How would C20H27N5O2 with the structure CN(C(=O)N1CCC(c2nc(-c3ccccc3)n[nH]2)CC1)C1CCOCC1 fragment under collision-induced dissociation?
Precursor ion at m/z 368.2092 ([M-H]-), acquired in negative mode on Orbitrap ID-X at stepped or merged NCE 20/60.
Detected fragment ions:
(368.209) 100 C20H26N5O2- | (227.130) 16 C13H15N4- | (225.114) 3 C13H13N4- | (210.103) 2 C13H12N3- | (198.103) 8 C12H12N3- | (183.080) 4 C11H9N3- | (170.072) 6 C10H8N3- | (41.998) 30 CNO-
